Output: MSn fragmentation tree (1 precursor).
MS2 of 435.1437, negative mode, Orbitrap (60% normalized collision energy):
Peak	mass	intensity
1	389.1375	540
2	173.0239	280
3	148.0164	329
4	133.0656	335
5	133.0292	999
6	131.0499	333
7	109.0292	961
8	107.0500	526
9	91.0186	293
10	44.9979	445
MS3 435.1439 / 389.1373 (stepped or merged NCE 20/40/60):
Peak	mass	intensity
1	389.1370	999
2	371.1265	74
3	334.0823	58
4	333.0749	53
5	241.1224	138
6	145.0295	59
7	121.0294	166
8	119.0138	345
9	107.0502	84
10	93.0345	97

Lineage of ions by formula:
C25H23O7-, minus CH2O2 gives C24H21O5-
Question: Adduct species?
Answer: [M-H]-
Question: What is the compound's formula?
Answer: C25H24O7
Question: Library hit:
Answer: Erysenegalensein J
Question: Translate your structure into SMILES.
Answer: CC(C)=CCc1c2c(c(O)c3c1OC1Oc4cc(O)ccc4C1(O)C3=O)C=CC(C)(C)O2
Question: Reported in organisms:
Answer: Erythrina senegalensis
